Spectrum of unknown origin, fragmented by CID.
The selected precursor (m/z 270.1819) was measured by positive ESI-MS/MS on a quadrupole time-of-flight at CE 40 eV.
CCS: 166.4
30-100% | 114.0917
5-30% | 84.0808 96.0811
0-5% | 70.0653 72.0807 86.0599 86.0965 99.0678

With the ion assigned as [M+H]+, the free molecule has mass 270.1819 - 1.0073 = 269.1746.
Of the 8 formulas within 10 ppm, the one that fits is C13H23N3O3 (+2.5 ppm, RDBE 4).
Here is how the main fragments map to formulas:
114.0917 C6H12NO+, loss of C7H12N2O2
96.0811 C6H10N+, loss of C7H14N2O3
84.0808 C5H10N+, loss of C8H14N2O3
70.0653 C4H8N+, loss of C9H16N2O3
Structural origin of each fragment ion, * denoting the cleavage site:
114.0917 *CN1CCOC(C)C1
70.0653 *CCCCN*
Structure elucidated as CC1CN(CC(=O)NC2CCCCNC2=O)CCO1; its formula is C13H23N3O3.
